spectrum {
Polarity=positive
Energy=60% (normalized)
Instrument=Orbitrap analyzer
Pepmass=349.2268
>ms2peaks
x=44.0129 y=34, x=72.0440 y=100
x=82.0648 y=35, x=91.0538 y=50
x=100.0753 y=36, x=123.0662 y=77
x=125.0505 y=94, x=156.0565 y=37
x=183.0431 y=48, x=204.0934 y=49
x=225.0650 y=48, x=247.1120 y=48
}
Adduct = [M+H]+
Formula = C23H28N2O
Smiles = c1(C(=C2CCNCC2)c2ccccc2)ccc(C(=O)N(CC)CC)cc1
